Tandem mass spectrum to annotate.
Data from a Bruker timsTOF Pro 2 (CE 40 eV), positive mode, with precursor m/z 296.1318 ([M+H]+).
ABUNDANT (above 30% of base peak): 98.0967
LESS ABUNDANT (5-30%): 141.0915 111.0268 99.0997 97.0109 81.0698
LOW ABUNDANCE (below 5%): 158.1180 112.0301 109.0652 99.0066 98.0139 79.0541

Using [M+H]+, the arithmetic 296.1318 - 1.0073 gives 295.1245 Da for M.
Formula: C15H21NO3S, +1.0 ppm, RDBE 6 (one of 22 candidates at 10 ppm).
Observed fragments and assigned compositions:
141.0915 C8H13O2+, loss of C7H9NOS
111.0268 C6H7S+, loss of C9H15NO3
98.0967 C6H12N+, loss of C9H10O3S
97.0109 C5H5S+, loss of C10H17NO3
81.0698 C6H9+, loss of C9H13NO3S
Which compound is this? methyl 1-[3-(thiophen-3-yl)propanamido]cyclohexane-1-carboxylate, C15H21NO3S, SMILES COC(=O)C1(NC(=O)CCc2ccsc2)CCCCC1.
